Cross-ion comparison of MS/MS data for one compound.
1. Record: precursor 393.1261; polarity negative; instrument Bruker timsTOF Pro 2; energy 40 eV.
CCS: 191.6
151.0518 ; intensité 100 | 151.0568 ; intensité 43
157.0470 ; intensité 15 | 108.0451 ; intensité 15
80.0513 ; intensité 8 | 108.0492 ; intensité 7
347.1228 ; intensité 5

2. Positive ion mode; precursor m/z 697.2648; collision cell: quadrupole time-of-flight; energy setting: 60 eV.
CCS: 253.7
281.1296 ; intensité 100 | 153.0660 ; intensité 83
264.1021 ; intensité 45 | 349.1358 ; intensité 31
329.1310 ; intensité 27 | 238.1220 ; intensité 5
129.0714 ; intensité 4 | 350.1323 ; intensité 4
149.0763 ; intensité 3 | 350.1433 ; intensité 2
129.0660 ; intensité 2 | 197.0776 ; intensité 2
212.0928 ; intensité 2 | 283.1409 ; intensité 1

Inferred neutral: 348.1279 from 393.1261 as [M+HCOO]-; 348.1288 from 697.2648 as [2M+H]+
{"formula": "C18H18F2N2O3", "fragments": "from the [2M+H]+ precursor, 349.1358 C18H19F2N2O3+; 264.1021 C17H14NO2+; 153.0660 C7H9N2O2+; 149.0763 C10H10F+", "smiles": "c1(OC(F)F)ccc2c(c1)CCCC2NC(=O)c1ccn(C)c(=O)c1"}
